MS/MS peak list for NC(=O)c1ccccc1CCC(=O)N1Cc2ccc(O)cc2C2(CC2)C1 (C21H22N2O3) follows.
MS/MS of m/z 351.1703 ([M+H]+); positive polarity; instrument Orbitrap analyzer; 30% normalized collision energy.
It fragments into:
159.0803 100
334.1437 71
176.1070 61
174.0913 60
176.0706 29
159.0440 27
177.0546 20
131.0854 12
131.0490 11
148.0756 9
133.0647 8
306.1492 6
161.0597 5
144.0569 4
141.0699 3
202.0860 3
58.0648 3
117.0696 2
